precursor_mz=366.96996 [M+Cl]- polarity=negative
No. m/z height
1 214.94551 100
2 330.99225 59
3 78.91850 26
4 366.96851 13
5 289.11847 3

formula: C11H13BrN2O5
rdbe: 6
groups: alcohol; pyrimidine
smiles: c1(=O)[nH]c(=O)n(C2CC(O)C(CO)O2)cc1C=CBr
name: Brivudine
instrument: Orbitrap ID-X
collision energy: NCE 15%
